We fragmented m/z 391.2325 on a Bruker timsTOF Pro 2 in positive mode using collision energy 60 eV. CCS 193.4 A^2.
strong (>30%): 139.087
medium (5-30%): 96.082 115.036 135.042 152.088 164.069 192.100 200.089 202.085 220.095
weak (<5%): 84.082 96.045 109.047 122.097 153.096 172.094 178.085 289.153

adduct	[M+H]+
formula	C18H29F3N4O2
precursor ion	C18H30F3N4O2+
fragments	220.095 C10H13F3NO+; 192.100 C9H13F3N+; 164.069 C7H9F3N+; 135.042 C6H6F3+; 96.082 C6H10N+
diagnostic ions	84.082 = tetrahydropyridinium (piperidine type)
rdbe	5
name	N-{1-[(methylcarbamoyl)methyl]piperidin-4-yl}-9-(trifluoromethyl)-6-azaspiro[3.5]nonane-6-carboxamide
smiles	CNC(=O)CN1CCC(NC(=O)N2CCC(C(F)(F)F)C3(CCC3)C2)CC1
